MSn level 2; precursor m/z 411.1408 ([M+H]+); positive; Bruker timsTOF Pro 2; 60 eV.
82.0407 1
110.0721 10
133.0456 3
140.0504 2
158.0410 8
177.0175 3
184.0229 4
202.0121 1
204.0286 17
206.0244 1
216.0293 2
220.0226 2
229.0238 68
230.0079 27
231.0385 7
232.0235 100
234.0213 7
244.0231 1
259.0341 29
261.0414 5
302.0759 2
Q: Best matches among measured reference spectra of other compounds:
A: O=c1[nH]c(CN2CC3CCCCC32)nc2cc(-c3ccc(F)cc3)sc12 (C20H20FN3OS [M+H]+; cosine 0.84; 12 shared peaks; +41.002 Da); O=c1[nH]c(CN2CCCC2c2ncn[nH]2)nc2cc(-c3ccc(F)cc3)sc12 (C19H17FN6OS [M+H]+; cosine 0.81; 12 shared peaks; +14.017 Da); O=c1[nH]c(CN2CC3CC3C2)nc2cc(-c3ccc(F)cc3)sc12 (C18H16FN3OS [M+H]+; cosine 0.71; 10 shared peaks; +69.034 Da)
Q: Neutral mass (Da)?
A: 410.1325
Q: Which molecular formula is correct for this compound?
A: C20H19FN6OS
Q: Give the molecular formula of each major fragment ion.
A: 259.0341 C13H8FN2OS+; 231.0385 C12H8FN2S+; 230.0079 C12H5FNOS+; 229.0238 C12H6FN2S+
Q: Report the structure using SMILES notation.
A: CN(Cc1nc2cc(-c3ccc(F)cc3)sc2c(=O)[nH]1)Cc1nnc2n1CCC2
